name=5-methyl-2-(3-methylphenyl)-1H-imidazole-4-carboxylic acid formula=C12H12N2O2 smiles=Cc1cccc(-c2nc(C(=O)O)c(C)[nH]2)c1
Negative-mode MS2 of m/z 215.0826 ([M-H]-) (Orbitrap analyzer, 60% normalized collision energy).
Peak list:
41.9982 <4>;
52.0188 <28>;
54.0345 <21>;
116.0501 <5>;
170.0848 <34>;
171.0926 <100>;
202.0755 <4>
